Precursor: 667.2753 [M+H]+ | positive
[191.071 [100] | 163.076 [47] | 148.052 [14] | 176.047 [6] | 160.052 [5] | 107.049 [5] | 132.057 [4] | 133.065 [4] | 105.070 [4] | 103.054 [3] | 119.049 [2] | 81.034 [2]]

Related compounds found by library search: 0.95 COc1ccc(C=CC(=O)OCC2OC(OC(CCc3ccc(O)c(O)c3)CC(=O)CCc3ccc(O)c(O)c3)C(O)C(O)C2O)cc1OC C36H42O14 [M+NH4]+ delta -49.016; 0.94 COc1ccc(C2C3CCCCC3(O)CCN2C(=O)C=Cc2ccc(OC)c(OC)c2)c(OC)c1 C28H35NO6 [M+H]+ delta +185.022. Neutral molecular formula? C36H42O12. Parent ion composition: C36H43O12+. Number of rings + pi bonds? 16. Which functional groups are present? ester, ketone, phenol, alcohol, methoxy, glycoside, benzene ring. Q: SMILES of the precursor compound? c1cc(O)ccc1CCC(=O)CC(CCc1ccc(O)cc1)OC1OC(COC(=O)C=Cc2ccc(OC)c(OC)c2)C(O)C(O)C1O. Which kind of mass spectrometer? Orbitrap ID-X. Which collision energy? NCE 60%.
